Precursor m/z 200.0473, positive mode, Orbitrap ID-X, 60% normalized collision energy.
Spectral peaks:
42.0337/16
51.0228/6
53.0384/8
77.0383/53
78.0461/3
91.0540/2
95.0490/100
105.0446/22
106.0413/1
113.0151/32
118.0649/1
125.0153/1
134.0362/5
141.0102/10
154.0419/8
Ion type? [M+H]+. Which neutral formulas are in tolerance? C9H10ClNO2 (+0.1 ppm), C8H10NO3P (+1.0 ppm), C4H11Cl2N5 (+4.4 ppm), C5H11FNO4P (-4.8 ppm); 6 CHNOPSFCl formulas within 5 ppm. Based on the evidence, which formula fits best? C9H10ClNO2. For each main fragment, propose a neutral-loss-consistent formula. 113.0151 C6H6Cl+, 77.0383 C6H5+, 42.0337 C2H4N+. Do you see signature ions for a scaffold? 77.0383 = phenyl. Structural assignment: CNC(C(=O)O)c1ccccc1Cl. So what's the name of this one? (R)-2-(2-Chlorophenyl)-2-(methylamino)acetic acid.
